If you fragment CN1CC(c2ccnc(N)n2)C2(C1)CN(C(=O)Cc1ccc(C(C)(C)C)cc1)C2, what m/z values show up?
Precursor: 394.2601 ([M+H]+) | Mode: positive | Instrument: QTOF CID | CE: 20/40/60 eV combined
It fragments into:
dominant, over 30%: 394.261 [C23H32N5O+], 146.072 [C8H8N3+], 160.087 [C9H10N3+]. intermediate, 5 to 30%: 147.117 [C11H15+], 337.203 [C20H25N4O+], 148.087 [C8H10N3+], 351.219 [C21H27N4O+].
Ion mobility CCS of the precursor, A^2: 202.4
